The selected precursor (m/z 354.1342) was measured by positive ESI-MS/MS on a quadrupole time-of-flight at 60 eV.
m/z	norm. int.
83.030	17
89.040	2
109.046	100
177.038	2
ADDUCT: [M+H]+
CANDIDATE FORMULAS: C16H15F4N5 (+1.6 ppm), C8H19F4N7O2S (+3.4 ppm), C14H21F2NO7 (-4.8 ppm); 75 CHNOPSFCl formulas within 10 ppm
FORMULA: C16H15F4N5
DIAGNOSTIC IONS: 109.046 = fluorobenzyl
GROUPS: benzene ring; pyrimidine; trifluoromethyl; aryl fluoride
SMILES: n1c(C(F)(F)F)nn2c(N(CC)Cc3cccc(F)c3)cc(C)nc12
